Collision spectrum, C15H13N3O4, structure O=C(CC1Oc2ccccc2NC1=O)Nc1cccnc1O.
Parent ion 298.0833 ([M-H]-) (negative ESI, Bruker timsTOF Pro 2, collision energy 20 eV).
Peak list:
m/z:
188.0361, 144.0459, 189.0330, 109.0413, 145.0429, 108.0452, 118.0302, 119.0262
int:
100, 88, 59, 42, 35, 21, 14, 10
annotation:
C10H6NO3-, C9H6NO-, -, C5H5N2O-, C8H5N2O-, C6H6NO-, C7H4NO-, C6H3N2O-
